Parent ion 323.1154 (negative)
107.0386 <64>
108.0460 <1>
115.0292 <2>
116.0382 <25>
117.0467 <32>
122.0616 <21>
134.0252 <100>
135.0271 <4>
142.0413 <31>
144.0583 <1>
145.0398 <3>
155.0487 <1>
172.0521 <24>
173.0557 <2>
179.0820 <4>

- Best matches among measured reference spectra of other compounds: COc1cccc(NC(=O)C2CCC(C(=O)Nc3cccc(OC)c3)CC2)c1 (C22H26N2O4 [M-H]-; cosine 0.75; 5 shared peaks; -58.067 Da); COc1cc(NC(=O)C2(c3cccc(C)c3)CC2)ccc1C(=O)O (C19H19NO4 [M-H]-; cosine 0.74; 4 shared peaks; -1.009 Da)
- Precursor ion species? [M-H]-
- Possible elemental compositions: C17H16N4O3 (+1.3 ppm), C12H19F3N4OS (-1.5 ppm), C9H21ClN8OS (-6.4 ppm); 51 CHNOPSFCl formulas within 10 ppm
- Chemical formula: C17H16N4O3
- Formula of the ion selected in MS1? C17H15N4O3-
- Fragmentation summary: 172.0521 C9H6N3O-; 142.0413 C8H4N3-; 134.0252 C7H4NO2-; 117.0467 C7H5N2-; 116.0382 C7H4N2-
- Functional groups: amide; methoxy; benzene ring; pyrazole
- What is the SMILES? COc1cccc(NC(=O)CNC(=O)c2ccc3[nH]ncc3c2)c1
- Instrument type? Bruker timsTOF Pro 2
- Energy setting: 60 eV
- Collision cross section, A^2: 184.6
